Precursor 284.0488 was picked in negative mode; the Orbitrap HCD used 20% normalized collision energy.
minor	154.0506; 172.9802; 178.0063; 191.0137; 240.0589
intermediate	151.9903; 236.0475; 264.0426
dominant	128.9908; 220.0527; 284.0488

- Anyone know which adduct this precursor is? [M-H]-
- Assigned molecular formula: C13H13ClFNO3
- Translate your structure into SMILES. c1c(Cl)ccc(F)c1C(=O)NC1(C(=O)O)CCCC1
